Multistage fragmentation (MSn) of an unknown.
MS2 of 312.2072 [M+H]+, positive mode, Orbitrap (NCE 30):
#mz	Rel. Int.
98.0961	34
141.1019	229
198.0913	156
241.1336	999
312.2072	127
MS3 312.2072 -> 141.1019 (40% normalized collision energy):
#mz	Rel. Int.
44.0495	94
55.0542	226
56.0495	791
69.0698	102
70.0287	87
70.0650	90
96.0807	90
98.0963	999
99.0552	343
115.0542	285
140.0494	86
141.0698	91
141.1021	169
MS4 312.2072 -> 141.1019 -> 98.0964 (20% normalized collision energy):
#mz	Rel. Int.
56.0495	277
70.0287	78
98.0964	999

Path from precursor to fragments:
C19H26N3O+ -(C12H13N)-> C7H13N2O+ -(CHNO)-> C6H12N+
- Provide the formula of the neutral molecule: C19H25N3O
- Enter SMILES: C1CCN(CCNC(=O)c2cc(-c3ccccc3)cn2CC)C1
- So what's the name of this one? 1-ETHYL-4-PHENYL-N-[2-(PYRROLIDIN-1-YL)ETHYL]-1H-PYRROLE-2-CARBOXAMIDE
